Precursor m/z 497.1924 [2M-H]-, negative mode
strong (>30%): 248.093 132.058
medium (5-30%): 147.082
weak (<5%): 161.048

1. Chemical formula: C13H15NO4
2. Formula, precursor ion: C26H29N2O8-
3. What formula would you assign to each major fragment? 248.093 C13H14NO4-, 147.082 C10H11O-, 132.058 C9H8O-
4. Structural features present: carboxylic acid, lactam, methoxy, benzene ring
5. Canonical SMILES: COc1ccc(C2C(C(=O)O)CC(=O)N2C)cc1
6. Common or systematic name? 2-(4-methoxyphenyl)-1-methyl-5-oxopyrrolidine-3-carboxylic acid
7. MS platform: Bruker timsTOF Pro 2
8. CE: 20/40/60 eV combined
9. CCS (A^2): 231.7
